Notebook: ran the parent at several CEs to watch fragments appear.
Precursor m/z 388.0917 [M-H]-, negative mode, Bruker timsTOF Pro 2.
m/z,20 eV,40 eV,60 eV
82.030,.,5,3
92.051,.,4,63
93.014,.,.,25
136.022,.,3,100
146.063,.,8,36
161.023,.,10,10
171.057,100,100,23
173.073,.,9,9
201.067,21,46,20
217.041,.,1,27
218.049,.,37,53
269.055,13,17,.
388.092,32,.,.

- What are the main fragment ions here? 201.067 C11H9N2O2-; 171.057 C10H7N2O-; 93.014 C6H2F-
- Formula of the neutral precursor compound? C19H14F3N3O3
- Proposed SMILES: c1ccc(-n2nc(C(=O)NCc3ccc(OC(F)F)c(F)c3)ccc2=O)cc1
